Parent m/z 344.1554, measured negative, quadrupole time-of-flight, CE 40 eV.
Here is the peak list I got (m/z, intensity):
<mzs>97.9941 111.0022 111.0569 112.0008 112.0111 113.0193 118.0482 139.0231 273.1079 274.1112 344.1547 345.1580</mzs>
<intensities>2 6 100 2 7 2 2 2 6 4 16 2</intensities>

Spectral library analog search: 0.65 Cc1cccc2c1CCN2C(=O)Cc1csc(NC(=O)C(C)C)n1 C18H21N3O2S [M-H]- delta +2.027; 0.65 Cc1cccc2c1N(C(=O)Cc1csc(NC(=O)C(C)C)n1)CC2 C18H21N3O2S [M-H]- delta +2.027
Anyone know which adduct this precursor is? [M-H]-
exact_mass_neutral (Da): 345.1623
Elemental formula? C17H23N5OS
Please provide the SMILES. CC(C)C(=O)Nc1nc(CN2CCN(c3ccccn3)CC2)cs1
